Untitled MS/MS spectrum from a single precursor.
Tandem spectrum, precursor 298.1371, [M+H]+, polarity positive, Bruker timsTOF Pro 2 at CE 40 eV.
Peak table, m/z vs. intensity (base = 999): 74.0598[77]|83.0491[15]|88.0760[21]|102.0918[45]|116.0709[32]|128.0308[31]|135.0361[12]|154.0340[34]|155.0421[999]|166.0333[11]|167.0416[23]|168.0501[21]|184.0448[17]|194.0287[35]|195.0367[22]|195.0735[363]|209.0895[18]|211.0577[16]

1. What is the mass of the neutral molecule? 297.1289
2. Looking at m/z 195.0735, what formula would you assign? C10H9F2N2+
3. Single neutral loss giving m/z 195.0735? C4H9NO2
4. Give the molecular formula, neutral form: C14H17F2N3O2
5. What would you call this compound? 2-(5,6-difluoro-1H-1,3-benzodiazol-1-yl)-N-ethoxy-3-methylbutanamide
6. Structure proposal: CCONC(=O)C(C(C)C)n1cnc2cc(F)c(F)cc21
